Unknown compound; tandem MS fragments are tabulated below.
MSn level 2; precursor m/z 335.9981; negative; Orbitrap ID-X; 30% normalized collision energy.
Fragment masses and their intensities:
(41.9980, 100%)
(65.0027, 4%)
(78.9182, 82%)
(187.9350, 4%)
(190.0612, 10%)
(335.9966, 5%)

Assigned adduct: [M-H]-. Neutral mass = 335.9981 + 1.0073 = 337.0054 Da.
The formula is C13H12BrN3O3 (-2.5 ppm, RDBE 9).
Consistent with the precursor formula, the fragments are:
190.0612 C9H8N3O2-, loss of C4H3BrO
187.9350 C5H3BrNO2-, loss of C8H8N2O
78.9182 Br-, loss of C13H11N3O3; bromide
65.0027 C4HO-, loss of C9H10BrN3O2
41.9980 CNO-, loss of C12H11BrN2O2; cyanate
Pieces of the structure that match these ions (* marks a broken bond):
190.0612 *C(=O)NCCNC(=O)c1cccnc1
187.9350 *NC(=O)c1ccc(Br)o1
65.0027 *c1ccc(*)o1
We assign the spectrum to N-(2-{[(5-bromofuran-2-yl)carbonyl]amino}ethyl)pyridine-3-carboxamide, formula C13H12BrN3O3, SMILES O=C(NCCNC(=O)c1ccc(Br)o1)c1cccnc1.
